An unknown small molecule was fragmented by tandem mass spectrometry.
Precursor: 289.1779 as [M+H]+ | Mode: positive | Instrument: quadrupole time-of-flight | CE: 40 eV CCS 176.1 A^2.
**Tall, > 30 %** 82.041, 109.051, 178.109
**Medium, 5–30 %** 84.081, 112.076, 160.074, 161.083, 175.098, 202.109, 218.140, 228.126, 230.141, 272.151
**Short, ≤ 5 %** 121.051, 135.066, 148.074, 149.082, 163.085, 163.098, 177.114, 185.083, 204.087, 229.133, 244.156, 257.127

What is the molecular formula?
C14H20N6O
What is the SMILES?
CC(C)c1nnc2c(NC3CCC(=O)NC3C)nccn12
